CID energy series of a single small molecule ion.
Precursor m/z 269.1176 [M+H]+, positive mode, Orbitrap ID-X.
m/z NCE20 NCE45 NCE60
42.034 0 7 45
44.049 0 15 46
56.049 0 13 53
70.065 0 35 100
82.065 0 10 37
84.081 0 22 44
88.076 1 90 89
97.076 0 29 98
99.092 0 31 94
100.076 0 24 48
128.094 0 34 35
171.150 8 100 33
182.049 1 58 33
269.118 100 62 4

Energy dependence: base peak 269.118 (C9H21N2O5S+) at low CE -> 70.065 (C4H8N+) at high CE.
Q: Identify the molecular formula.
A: C9H20N2O5S
Q: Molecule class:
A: Piperazines
Q: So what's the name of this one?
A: HEPPSO
Q: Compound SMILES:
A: O=S(=O)(O)CC(O)CN1CCN(CCO)CC1
